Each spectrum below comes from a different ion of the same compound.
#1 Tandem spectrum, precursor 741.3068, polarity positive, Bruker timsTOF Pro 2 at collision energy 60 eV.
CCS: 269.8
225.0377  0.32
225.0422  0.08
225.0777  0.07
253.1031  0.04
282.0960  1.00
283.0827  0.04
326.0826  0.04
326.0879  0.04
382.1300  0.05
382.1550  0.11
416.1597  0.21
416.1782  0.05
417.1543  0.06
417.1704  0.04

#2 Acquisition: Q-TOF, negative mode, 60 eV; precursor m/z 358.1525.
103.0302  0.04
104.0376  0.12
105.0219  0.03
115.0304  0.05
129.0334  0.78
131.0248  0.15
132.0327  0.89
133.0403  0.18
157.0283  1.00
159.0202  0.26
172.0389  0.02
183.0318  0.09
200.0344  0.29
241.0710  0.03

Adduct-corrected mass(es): 359.1588 from 741.3068 as [2M+Na]+; 359.1598 from 358.1525 as [M-H]-.
{"formula": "C17H21N5O4", "fragments": "from the [2M+Na]+ precursor, 326.0879 C15H12N5O4+, 282.0960 C12H13N5NaO2+, 225.0777 C12H9N4O+", "smiles": "CC(C)(C)OC(=O)NC(C)(C)c1noc(-c2cccc3[nH]c(=O)[nH]c23)n1"}
